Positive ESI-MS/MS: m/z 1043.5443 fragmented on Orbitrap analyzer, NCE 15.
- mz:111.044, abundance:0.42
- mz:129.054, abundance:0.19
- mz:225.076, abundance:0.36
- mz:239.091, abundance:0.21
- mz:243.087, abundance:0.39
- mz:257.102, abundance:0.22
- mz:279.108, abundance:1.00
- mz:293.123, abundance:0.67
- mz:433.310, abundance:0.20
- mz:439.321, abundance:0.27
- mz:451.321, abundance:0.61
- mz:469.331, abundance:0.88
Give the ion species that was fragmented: [M+H-H2O]+. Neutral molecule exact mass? 1060.5454. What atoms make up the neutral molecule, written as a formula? C52H84O22. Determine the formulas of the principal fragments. 469.331 C30H45O4+; 293.123 C12H21O8+; 279.108 C11H19O8+. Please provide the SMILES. CC1OC(OC2C(O)COC(OC3C(C)OC(OC4C(OC(=O)C56CCC(C)(C)CC5C5=CCC7C8(C)CC(O)C(O)C(C)(CO)C8C(O)CC7(C)C5(C)CC6)OCC(O)C4O)C(O)C3O)C2O)C(O)C(O)C1O.
